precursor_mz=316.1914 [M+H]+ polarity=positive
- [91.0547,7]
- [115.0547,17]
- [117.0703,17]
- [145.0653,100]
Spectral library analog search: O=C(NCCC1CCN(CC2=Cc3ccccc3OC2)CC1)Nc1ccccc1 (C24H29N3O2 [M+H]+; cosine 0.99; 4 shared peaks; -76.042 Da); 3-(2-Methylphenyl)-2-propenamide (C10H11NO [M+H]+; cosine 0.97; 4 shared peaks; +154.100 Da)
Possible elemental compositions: C11H27ClFN5O2 (+1.2 ppm), C19H25NO3 (+2.2 ppm), C17H27F2NS (+2.8 ppm), C16H29NO3S (-8.5 ppm), C14H23F2N5O (-9.3 ppm); 18 CHNOPSFCl formulas within 10 ppm
Formula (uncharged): C19H25NO3
Annotate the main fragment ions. 145.0653 C10H9O+; 117.0703 C9H9+; 115.0547 C9H7+
Tentative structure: CC(C)(C(=O)O)C1CCCN(C(=O)c2cccc(C3CC3)c2)C1
Which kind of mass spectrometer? Bruker timsTOF Pro 2
CE: 40 eV
Collision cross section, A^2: 177.6
